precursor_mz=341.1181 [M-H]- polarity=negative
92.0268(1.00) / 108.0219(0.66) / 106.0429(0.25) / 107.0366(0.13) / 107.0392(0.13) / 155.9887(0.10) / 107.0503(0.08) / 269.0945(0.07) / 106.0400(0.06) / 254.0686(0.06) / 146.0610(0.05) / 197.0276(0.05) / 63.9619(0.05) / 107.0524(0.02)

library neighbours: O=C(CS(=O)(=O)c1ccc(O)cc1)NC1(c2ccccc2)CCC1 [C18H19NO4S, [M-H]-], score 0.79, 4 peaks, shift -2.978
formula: C15H22N2O5S
fragments: 155.9887 C6H4O3S-, 108.0219 C6H4O2-, 107.0392 C6H5NO-, 106.0429 C7H6O-, 92.0268 C6H4O-
smiles: CCOC(=O)N1CCC(NS(=O)(=O)c2ccc(OC)cc2)CC1
name: ethyl 4-(4-methoxybenzenesulfonamido)piperidine-1-carboxylate
instrument: Bruker timsTOF Pro 2
collision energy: 60 eV
ccs: 186.8
